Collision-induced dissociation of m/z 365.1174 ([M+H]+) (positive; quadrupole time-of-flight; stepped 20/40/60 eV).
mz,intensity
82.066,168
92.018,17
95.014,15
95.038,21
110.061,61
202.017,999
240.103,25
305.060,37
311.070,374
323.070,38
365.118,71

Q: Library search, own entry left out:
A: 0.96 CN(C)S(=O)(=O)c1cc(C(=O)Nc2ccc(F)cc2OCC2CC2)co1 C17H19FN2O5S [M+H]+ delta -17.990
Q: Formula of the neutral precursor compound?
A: C17H20N2O5S
Q: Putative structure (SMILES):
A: CN(C)S(=O)(=O)c1cc(C(=O)Nc2ccccc2OCC2CC2)co1
